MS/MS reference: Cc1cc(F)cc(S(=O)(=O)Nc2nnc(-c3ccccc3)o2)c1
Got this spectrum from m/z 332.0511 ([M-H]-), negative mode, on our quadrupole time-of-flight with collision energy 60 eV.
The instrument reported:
Abundant [> 30 %] | 89.040, 109.047 [C7H6F-], 149.052, 213.014
Less abundant [5–30 %] | 103.969, 125.041, 173.008 [C7H6FO2S-]
Low abundance [≤ 5 %] | 128.037, 129.046 [C8H5N2-], 214.012
